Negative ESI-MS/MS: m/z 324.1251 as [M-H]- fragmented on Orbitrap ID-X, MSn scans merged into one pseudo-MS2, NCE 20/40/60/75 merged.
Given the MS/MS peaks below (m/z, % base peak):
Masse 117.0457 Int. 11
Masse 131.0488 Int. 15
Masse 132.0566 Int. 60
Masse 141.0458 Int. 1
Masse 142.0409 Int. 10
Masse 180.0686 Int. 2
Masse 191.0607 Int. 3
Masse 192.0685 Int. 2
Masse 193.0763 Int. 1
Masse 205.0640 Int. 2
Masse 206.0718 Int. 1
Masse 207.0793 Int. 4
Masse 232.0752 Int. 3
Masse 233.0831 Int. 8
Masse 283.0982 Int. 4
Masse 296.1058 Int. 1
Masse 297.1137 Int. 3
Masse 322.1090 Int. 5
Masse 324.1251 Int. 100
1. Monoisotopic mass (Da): 325.1327
2. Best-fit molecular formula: C20H15N5
3. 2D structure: c1cc(Nc2nc3ccccc3[nH]2)cc(-c2nc3ccccc3[nH]2)c1
